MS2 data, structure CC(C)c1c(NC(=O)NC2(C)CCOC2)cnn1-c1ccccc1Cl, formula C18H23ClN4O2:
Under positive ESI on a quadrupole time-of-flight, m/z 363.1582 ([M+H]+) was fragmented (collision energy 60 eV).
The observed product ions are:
strong (>30%): 138.012 165.023 169.077 183.092 [C12H11N2+] 185.061 220.028 [C10H7ClN3O+]
medium (5-30%): 111.000 [C6H4Cl+] 158.049 177.024 [C9H6ClN2+] 184.095 246.044 [C12H9ClN3O+] 262.075 [C13H13ClN3O+]
